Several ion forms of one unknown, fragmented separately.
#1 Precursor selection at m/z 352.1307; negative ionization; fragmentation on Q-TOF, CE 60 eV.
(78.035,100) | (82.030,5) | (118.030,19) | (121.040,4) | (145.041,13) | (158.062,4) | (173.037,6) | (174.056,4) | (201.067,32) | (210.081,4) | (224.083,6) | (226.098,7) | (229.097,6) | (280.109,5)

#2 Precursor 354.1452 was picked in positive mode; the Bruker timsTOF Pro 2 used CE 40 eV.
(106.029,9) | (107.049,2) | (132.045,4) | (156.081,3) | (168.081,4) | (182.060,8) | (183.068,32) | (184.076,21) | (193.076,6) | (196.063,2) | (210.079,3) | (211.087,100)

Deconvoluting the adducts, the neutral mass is 353.1380 from 352.1307 as [M-H]-; 353.1379 from 354.1452 as [M+H]+.
formula: C19H19N3O4
fragments: from the [M+H]+ precursor, 211.087 C13H11N2O+; 184.076 C12H10NO+; 183.068 C12H9NO+; 182.060 C12H8NO+; 106.029 C6H4NO+
name: 1-({[3-(pyridine-4-amido)phenyl]methyl}carbamoyl)cyclobutane-1-carboxylic acid
smiles: O=C(Nc1cccc(CNC(=O)C2(C(=O)O)CCC2)c1)c1ccncc1
